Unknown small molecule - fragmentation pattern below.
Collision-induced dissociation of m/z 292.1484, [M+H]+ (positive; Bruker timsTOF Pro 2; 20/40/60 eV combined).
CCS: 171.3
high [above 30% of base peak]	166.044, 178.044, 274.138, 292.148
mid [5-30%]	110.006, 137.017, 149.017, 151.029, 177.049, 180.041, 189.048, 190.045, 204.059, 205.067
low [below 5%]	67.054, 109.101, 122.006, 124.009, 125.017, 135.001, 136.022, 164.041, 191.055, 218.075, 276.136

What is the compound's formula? C15H21N3OS
Write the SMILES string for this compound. Cc1nc(NCC2(O)CCCC2(C)C)c2ccsc2n1
